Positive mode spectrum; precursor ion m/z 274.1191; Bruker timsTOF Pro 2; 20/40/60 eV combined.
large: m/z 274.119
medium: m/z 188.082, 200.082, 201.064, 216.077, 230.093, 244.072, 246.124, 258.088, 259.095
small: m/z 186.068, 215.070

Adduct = [M+H]+
Formula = C14H15N3O3
Name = 2-[3-(2,4-dimethoxyphenyl)-1,2,4-oxadiazol-5-yl]-2-methylpropanenitrile
Smiles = COc1ccc(-c2noc(C(C)(C)C#N)n2)c(OC)c1
